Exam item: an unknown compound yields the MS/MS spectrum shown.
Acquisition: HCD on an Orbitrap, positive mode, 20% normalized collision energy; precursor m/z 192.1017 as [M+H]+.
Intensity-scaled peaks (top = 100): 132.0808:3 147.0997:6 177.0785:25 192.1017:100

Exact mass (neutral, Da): 191.0946
The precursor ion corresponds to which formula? C11H14NO2+
Annotate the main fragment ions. 177.0785 C10H11NO2+
Looking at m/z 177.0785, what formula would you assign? C10H11NO2+
Precursor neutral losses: CH3 (a methyl radical) to 177.0785
MolecularFormula: C11H13NO2
Hydrogen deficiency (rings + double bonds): 6
Structural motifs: carboxylic acid; aniline nitrogen; benzene ring
Enter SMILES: CN1CCc2cc(CC(=O)O)ccc21
Can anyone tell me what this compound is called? 2-(1-methyl-2,3-dihydro-1H-indol-5-yl)acetic acid
